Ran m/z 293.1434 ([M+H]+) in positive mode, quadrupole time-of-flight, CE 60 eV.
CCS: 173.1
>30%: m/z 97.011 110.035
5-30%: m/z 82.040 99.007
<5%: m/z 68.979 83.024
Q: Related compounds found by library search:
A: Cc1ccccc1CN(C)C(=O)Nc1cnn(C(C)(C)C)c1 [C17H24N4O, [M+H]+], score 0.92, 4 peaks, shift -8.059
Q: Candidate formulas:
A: C8H19F3N4O4 (+1.0 ppm), C14H20N4OS (+1.2 ppm), C12H25N2O2PS (-4.5 ppm), C6H16F4N8O (-7.5 ppm), C14H17FN4O2 (+8.8 ppm); 23 CHNOPSFCl formulas within 10 ppm
Q: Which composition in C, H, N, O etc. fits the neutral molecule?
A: C14H20N4OS
Q: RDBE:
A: 7
Q: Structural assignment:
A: CN(Cc1cccs1)C(=O)Nc1cnn(C(C)(C)C)c1
